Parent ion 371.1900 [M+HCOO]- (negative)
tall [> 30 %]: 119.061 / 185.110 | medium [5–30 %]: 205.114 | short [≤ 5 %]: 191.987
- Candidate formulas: C16H24F2N4O (-0.1 ppm), C10H26N6O6 (+1.3 ppm), C16H27FN4S (-6.9 ppm), C14H30O8 (-7.0 ppm); 27 CHNOPSFCl formulas within 10 ppm
- Elemental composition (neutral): C16H24F2N4O
- Identify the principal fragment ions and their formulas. 185.110 C9H14FN2O-; 119.061 C7H7N2-
- Unsaturation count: 6
- Any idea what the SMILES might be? O=C(NCCC1CCC(F)(F)CC1)NC1CCc2cn[nH]c2C1
- Which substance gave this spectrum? 1-[2-(4,4-difluorocyclohexyl)ethyl]-3-(4,5,6,7-tetrahydro-1H-indazol-6-yl)urea
- Which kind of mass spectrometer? Bruker timsTOF Pro 2
- Energy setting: 40 eV
- CCS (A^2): 190.5
